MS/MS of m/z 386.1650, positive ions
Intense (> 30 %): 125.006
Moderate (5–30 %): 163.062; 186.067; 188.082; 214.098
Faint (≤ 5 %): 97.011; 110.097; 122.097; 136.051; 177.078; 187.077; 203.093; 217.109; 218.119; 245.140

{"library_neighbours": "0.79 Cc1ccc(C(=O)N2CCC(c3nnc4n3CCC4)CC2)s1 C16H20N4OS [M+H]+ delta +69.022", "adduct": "[M+H]+", "neutral_mass": "385.1572", "formula": "C19H23N5O2S", "fragments": "214.098 C12H12N3O+; 188.082 C10H10N3O+; 186.067 C10H8N3O+; 163.062 C7H7N4O+; 125.006 C6H5OS+", "groups": "amide; piperidine; thiophene; pyrimidine", "smiles": "Cc1cscc1C(=O)NC(C)C1CCN(c2ncnc3onc(C)c23)CC1", "instrument": "Bruker timsTOF Pro 2", "collision_energy": "40 eV", "ccs": "191.1"}
